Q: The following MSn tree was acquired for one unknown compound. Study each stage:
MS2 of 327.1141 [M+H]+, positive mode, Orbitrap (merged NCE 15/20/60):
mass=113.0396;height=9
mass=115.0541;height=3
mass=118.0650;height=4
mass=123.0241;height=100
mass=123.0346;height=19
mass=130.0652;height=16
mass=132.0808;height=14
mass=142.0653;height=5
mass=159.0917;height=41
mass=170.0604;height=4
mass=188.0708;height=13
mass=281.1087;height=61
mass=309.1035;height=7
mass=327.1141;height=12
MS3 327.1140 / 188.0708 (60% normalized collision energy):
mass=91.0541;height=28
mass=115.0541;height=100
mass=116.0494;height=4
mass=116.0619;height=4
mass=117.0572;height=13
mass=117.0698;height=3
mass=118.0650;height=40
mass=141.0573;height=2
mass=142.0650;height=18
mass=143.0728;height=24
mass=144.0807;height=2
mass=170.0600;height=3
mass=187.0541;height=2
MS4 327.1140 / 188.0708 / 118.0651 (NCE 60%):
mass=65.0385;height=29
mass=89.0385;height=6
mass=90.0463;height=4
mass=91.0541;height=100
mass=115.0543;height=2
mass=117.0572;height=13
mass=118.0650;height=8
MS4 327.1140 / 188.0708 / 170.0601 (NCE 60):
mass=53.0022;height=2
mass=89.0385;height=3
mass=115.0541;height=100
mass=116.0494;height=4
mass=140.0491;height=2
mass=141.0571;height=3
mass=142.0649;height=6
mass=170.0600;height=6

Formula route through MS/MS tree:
C18H16FN2O3+, minus C7H6FNO gives C11H10NO2+, minus C3H2O2 gives C8H8N+
C18H16FN2O3+, minus C7H6FNO gives C11H10NO2+, minus H2O gives C11H8NO+
1. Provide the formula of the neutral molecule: C18H15FN2O3
2. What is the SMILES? O=C(NC(Cc1c[nH]c2ccccc12)C(=O)O)c1ccc(F)cc1
